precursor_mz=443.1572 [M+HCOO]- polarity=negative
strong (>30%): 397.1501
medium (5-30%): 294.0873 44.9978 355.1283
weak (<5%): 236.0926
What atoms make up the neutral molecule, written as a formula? C20H22N4O5
Compound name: Camostat Mesilate
Can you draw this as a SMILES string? CN(C)C(=O)COC(=O)Cc1ccc(OC(=O)c2ccc(N=C(N)N)cc2)cc1
MS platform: Orbitrap ID-X
CE: NCE 15%
